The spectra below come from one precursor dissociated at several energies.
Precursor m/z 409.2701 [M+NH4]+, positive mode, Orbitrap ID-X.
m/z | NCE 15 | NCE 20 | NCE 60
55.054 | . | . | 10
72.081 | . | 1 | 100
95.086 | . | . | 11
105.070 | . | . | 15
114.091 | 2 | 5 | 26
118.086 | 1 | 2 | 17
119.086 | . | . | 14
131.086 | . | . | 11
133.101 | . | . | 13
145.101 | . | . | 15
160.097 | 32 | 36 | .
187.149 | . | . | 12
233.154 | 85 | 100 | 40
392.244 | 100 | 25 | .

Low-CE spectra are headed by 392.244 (C22H34NO5+); high-CE spectra are headed by 72.081 (C4H10N+).
Q: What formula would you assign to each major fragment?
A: 392.244 C22H34NO5+; 233.154 C15H21O2+; 187.149 C14H19+; 160.097 C7H14NO3+; 145.101 C11H13+; 133.101 C10H13+; 131.086 C10H11+; 119.086 C9H11+
Q: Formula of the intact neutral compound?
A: C22H33NO5
Q: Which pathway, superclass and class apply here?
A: Terpenoids; Sesquiterpenoids
Q: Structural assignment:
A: CC(=O)NC(C(=O)OC1CCC(C)(C)C2CCC3=C(COC3=O)C12C)C(C)C
Q: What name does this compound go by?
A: Purpuride
Q: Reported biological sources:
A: Penicillium purpurogenum
